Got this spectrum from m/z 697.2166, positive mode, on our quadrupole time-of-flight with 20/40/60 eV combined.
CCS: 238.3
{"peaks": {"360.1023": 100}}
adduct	[2M+Na]+
formula	C17H17F2NO4
precursor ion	C34H34F4N2NaO8+
